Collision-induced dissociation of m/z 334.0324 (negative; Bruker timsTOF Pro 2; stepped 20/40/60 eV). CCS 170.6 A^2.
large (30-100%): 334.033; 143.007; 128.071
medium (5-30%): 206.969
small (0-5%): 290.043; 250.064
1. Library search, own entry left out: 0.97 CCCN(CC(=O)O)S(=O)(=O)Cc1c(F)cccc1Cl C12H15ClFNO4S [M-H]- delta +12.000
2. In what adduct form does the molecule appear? [M-H]-
3. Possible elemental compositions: C13H15ClFNO4S (+0.7 ppm), C13H18ClNO3S2 (-5.9 ppm), C11H15Cl2N5OS (+6.7 ppm), C17H7ClFN5 (+6.8 ppm); 96 CHNOPSFCl formulas within 10 ppm
4. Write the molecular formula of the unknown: C13H15ClFNO4S
5. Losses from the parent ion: CO2 (carbon dioxide) to 290.043
6. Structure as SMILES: N1(S(=O)(=O)Cc2c(F)cccc2Cl)CCCCC1C(=O)O
